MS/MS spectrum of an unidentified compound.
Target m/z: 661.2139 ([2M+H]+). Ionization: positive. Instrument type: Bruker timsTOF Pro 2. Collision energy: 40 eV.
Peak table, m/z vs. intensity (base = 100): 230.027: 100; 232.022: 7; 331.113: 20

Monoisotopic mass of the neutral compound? 330.1038. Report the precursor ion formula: C34H37N4O6S2+. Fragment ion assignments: 230.027 C12H8NO2S+. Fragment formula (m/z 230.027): C12H8NO2S+. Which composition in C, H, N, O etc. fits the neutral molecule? C17H18N2O3S. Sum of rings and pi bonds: 10. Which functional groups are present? amide; benzene ring; thiophene. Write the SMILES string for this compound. O=C(Nc1ccc(C(=O)NC2CCOCC2)cc1)c1ccsc1. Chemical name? N-{4-[(oxan-4-yl)carbamoyl]phenyl}thiophene-3-carboxamide.
